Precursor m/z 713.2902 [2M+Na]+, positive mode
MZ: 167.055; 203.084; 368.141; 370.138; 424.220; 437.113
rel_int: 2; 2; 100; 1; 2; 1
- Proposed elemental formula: C18H23N3O2S
- Can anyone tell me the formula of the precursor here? C36H46N6NaO4S2+
- Sum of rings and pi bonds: 9
- Molecular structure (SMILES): Cc1cnc(C(C)NC(=O)NC2CCOC(c3ccccc3)C2)s1
- Instrument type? Bruker timsTOF Pro 2
- Energy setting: 20 eV
- CCS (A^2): 260.5
